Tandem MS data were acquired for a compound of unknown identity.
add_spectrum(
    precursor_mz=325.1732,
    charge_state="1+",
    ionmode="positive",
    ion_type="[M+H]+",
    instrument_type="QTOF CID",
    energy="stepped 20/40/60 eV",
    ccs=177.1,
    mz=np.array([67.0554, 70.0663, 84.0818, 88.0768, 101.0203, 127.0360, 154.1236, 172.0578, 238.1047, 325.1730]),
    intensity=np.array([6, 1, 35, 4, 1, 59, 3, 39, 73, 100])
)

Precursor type [M+H]+; M(neutral) = 325.1732 - 1.0073 = 324.1659 Da.
31 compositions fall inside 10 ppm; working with C17H22F2N2O2 (+3.1 ppm; RDBE 7).
Observed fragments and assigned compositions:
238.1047 C13H14F2NO+, loss of C4H9NO
172.0578 C8H8F2NO+, loss of C9H15NO
127.0360 C7H5F2+, loss of C10H18N2O2
84.0818 C5H10N+, loss of C12H13F2NO2
67.0554 C5H7+, loss of C12H16F2N2O2
Fragment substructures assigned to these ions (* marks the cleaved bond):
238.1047 *C1CCCC1NC(=O)Cc1ccc(F)c(F)c1
172.0578 *NC(=O)Cc1ccc(F)c(F)c1
127.0360 *Cc1ccc(F)c(F)c1
84.0818 *NC1CCCC1*
Confirmed: O=C(Cc1ccc(F)c(F)c1)NC1CCCC1N1CCC(O)C1 (C17H22F2N2O2).
